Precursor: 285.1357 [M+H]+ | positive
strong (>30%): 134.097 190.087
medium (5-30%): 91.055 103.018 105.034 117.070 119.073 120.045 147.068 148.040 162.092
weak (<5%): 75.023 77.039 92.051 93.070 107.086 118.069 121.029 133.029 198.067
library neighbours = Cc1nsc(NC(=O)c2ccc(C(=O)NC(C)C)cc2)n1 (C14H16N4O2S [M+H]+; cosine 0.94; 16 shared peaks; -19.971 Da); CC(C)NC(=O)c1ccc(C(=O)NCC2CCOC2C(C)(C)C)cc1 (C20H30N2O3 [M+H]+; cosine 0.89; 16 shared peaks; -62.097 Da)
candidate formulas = C15H16N4O2 (+3.9 ppm), C10H22FN2O4P (-6.0 ppm), C12H20ClF3N2 (+6.0 ppm); 27 CHNOPSFCl formulas within 10 ppm
formula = C15H16N4O2
fragments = 190.087 C11H12NO2+; 134.097 C9H12N+; 103.018 C7H3O+
diagnostic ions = 105.034 = benzoyl, 77.039 = phenyl
smiles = CC(C)NC(=O)c1ccc(C(=O)Nc2cnccn2)cc1
instrument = Bruker timsTOF Pro 2
collision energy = 40 eV
ccs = 177.2
